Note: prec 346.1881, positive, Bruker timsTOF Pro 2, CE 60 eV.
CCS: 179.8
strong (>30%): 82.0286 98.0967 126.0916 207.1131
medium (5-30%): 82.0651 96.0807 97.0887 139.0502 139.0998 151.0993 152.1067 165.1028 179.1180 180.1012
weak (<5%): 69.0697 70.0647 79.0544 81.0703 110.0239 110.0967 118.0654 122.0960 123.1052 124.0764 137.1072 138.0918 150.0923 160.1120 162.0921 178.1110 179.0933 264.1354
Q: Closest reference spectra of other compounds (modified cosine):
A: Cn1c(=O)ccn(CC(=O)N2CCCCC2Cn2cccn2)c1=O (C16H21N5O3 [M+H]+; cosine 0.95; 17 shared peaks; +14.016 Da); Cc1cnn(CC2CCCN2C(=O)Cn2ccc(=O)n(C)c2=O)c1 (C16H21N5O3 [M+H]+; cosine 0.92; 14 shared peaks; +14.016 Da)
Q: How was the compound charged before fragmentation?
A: [M+H]+
Q: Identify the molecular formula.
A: C17H23N5O3
Q: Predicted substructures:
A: amide, piperidine, pyrazole, pyrimidine
Q: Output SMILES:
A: Cc1cnn(CC2CCCCN2C(=O)Cn2ccc(=O)n(C)c2=O)c1
